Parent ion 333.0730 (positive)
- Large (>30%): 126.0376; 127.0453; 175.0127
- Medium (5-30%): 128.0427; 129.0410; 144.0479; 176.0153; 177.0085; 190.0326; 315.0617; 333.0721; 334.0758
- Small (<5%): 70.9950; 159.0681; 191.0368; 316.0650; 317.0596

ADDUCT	[M+H]+
NEUTRAL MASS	332.0653
FORMULA	C16H16N2O2S2
FRAGMENTS	315.0617 C16H15N2OS2+, 190.0326 C10H8NOS+, 175.0127 C6H9NOS2+, 127.0453 C6H9NS+, 126.0376 C6H8NS+
NEUTRAL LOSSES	H2O (water) to 315.0617
GROUPS	benzene ring, thiazole
SMILES	CCc1nc(CS(=O)Cc2cc(-c3ccccc3)no2)cs1
INSTRUMENT	Bruker timsTOF Pro 2
COLLISION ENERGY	20 eV
CCS	166.3
